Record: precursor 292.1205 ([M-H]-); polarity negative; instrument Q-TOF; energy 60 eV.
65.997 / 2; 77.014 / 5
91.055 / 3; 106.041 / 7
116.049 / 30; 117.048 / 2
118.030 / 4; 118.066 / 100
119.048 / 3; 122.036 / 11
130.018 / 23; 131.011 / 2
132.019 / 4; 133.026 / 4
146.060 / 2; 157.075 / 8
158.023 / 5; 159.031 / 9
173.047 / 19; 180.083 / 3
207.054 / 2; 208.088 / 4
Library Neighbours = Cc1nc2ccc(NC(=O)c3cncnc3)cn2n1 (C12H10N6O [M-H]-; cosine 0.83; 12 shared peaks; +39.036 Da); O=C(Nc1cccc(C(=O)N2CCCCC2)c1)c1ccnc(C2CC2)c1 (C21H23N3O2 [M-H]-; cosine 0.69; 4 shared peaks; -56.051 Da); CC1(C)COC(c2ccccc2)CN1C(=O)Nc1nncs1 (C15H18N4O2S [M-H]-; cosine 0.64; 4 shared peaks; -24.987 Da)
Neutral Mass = 293.1277
Candidate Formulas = C16H15N5O (+0.4 ppm), C12H20FNO6 (+1.1 ppm), C10H17F2N5O3 (-7.4 ppm), C10H19F4NO4 (+9.4 ppm); 23 CHNOPSFCl formulas within 10 ppm
Formula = C16H15N5O
Smiles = Cc1nc2ccc(NC(=O)c3ccnc(C4CC4)c3)cn2n1
Name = 2-cyclopropyl-N-{2-methyl-[1,2,4]triazolo[1,5-a]pyridin-6-yl}pyridine-4-carboxamide
